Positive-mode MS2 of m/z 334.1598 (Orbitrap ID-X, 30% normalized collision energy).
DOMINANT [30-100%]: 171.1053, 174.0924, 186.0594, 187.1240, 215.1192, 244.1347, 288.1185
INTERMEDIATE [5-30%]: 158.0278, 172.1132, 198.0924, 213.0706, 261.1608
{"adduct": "[M+H]+", "formula": "C17H23N3O2S", "smiles": "CCOC(=O)C1=C(C)NC(SC)=NC1c1ccc(N(C)C)cc1"}
